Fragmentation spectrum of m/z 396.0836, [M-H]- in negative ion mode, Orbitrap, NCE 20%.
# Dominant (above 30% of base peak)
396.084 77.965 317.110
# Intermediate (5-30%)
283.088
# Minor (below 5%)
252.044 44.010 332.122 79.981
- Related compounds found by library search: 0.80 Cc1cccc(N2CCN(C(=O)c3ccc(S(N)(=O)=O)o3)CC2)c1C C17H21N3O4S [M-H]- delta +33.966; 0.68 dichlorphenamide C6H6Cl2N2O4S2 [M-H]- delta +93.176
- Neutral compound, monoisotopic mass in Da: 397.0908
- Formula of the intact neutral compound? C17H17F2N3O4S
- PRECURSOR_FORMULA: C17H16F2N3O4S-
- Peak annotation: 317.110 C17H15F2N2O2-; 283.088 C16H12FN2O2-; 252.044 C10H10N3O3S-; 77.965 NO2S-
- Proposed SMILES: COc1ccc(C(F)(F)C(=O)Nc2ccc3c(c2)N(S(N)(=O)=O)CC3)cc1
